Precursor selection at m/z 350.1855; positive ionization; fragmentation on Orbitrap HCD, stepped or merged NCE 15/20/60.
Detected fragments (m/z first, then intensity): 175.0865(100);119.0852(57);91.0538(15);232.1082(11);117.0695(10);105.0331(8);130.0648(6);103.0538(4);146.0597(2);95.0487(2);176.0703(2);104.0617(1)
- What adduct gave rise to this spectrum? [M+H]+
- Formula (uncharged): C21H23N3O2
- Write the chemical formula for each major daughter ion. 175.0865 C10H11N2O+; 119.0852 C9H11+; 91.0538 C7H7+
- Predicted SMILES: Cc1ccc(C(C)N(C)C(=O)NCc2cc(-c3ccccc3)on2)cc1
